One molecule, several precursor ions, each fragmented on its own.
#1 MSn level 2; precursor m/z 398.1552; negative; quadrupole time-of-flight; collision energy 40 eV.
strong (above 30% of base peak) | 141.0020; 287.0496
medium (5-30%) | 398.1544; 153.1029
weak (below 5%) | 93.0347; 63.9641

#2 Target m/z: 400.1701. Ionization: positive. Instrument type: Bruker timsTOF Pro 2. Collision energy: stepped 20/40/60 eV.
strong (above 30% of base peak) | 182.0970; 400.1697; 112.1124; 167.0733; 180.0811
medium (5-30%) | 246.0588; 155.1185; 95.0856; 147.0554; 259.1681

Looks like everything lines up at 399.1625 from 398.1552 as [M-H]-; 399.1628 from 400.1701 as [M+H]+ neutral.
{"formula": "C21H25N3O3S", "fragments": "from the [M+H]+ precursor, 246.0588 C13H12NO2S+; 155.1185 C8H15N2O+; 147.0554 C8H7N2O+; 112.1124 C7H14N+; 95.0856 C7H11+", "smiles": "O=C(NCc1ccccc1NS(=O)(=O)c1ccccc1)N1CC(CC2CC2)C1"}
